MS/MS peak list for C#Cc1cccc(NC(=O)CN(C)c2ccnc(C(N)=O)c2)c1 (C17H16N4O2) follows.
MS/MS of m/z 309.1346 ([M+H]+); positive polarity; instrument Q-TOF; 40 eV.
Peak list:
264.113|147 (C16H14N3O+), 246.103|112 (C16H12N3+), 236.119|1000 (C15H14N3+), 235.111|203, 234.103|150 (C15H12N3+), 231.080|45, 221.094|286, 220.092|255, 219.090|83, 209.107|121, 208.100|149, 207.091|67, 206.078|41, 196.099|59, 195.091|109, 194.084|138, 193.077|88, 181.079|44, 164.082|185 (C8H10N3O+), 119.061|364 (C7H7N2+)
Collision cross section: 178.2
